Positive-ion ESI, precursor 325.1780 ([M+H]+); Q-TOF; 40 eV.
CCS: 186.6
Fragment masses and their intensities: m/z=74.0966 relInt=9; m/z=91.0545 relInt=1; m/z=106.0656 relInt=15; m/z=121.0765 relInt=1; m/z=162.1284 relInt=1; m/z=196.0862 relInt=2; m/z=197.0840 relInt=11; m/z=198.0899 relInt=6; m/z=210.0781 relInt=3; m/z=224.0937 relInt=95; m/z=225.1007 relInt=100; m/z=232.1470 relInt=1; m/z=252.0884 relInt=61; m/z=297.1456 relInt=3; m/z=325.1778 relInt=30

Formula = C17H20N6O
Name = N,N-diethyl-2-[4-({1H-pyrazolo[3,4-d]pyrimidin-4-yl}amino)phenyl]acetamide
Smiles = c1cc(CC(=O)N(CC)CC)ccc1Nc1ncnc2[nH]ncc12
